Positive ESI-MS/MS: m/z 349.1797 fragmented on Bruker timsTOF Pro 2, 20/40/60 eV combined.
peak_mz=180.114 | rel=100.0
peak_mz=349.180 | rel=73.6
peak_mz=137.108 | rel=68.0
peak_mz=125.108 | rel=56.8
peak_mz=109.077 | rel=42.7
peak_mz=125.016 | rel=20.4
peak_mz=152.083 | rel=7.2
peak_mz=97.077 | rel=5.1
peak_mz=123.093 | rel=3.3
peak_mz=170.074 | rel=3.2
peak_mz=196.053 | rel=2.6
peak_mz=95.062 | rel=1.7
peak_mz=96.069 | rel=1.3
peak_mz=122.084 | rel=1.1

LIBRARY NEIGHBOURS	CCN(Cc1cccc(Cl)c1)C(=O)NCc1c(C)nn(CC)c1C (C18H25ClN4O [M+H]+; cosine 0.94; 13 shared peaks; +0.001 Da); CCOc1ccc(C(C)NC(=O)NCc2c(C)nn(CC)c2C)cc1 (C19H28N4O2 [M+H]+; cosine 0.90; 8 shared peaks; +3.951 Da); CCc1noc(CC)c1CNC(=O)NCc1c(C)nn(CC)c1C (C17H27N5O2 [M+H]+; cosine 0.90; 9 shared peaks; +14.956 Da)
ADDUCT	[M+H]+
FORMULA	C18H25ClN4O
FRAGMENTS	152.083 C7H10N3O+, 137.108 C8H13N2+, 125.108 C7H13N2+, 125.016 C7H6Cl+, 109.077 C6H9N2+
RDBE	8
SMILES	n1(CC)nc(C)c(CNC(=O)N(CC)Cc2ccccc2Cl)c1C
